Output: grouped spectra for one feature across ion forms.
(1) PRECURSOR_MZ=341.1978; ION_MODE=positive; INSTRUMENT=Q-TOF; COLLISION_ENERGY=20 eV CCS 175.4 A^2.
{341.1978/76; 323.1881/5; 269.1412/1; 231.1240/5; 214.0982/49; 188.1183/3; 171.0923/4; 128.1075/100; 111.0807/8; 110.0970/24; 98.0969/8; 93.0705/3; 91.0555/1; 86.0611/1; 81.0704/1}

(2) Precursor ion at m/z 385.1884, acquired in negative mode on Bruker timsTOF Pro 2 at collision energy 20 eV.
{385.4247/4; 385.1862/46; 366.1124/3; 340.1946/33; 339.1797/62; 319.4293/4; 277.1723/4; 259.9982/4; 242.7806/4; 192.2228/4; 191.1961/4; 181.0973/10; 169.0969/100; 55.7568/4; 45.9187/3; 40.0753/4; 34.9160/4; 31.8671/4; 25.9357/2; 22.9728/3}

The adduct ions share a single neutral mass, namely 340.1905 from 341.1978 as [M+H]+; 340.1902 from 385.1884 as [M+HCOO]-.
{"formula": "C19H24N4O2", "fragments": "from the [M+HCOO]- precursor, 339.1797 C19H23N4O2-; 181.0973 C9H13N2O2-; 169.0969 C8H13N2O2-", "smiles": "O=C(NCCc1ccc(-n2cccn2)cc1)NC1CCOC1C1CC1", "name": "3-(2-cyclopropyloxolan-3-yl)-1-{2-[4-(1H-pyrazol-1-yl)phenyl]ethyl}urea"}
